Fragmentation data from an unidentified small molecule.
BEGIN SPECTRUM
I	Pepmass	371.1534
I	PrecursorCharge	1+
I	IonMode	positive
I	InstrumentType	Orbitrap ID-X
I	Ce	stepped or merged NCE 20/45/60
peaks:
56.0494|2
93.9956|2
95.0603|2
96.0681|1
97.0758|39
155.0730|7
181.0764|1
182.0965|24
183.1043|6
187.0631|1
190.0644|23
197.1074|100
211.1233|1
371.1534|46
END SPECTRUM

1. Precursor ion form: [M+H]+
2. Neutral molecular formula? C19H22N4O2S
3. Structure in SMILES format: Cc1cnn(C)c1S(=O)(=O)N(C)C(C)c1cccc(-c2ccncc2)c1
